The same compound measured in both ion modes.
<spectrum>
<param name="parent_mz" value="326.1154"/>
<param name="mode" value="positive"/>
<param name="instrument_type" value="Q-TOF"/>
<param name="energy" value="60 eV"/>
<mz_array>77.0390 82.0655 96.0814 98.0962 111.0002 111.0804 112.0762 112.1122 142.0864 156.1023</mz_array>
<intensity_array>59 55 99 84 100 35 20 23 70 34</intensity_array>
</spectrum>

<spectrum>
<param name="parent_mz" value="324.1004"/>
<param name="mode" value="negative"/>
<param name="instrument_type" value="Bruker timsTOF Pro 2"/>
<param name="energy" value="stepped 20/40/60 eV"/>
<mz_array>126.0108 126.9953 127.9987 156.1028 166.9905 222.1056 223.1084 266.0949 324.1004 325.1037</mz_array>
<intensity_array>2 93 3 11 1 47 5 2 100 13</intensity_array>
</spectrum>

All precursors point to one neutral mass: 325.1081 from 326.1154 as [M+H]+, 325.1077 from 324.1004 as [M-H]-.
Composition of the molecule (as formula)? C16H20ClNO4. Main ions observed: from the [M+H]+ precursor, 142.0864 C7H12NO2+; 111.0002 C6H4Cl+; 98.0962 C6H12N+; 96.0814 C6H10N+; 77.0390 C6H5+. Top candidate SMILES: O=C(O)CC1CCCN(C(=O)COc2ccc(Cl)cc2)CC1.
